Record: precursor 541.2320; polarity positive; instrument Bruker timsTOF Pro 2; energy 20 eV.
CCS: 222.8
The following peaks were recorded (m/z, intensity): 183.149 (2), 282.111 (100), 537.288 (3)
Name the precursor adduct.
[2M+Na]+
Mass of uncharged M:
259.1208
Anyone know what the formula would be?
C15H17NO3
Molecular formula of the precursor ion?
C30H34N2NaO6+
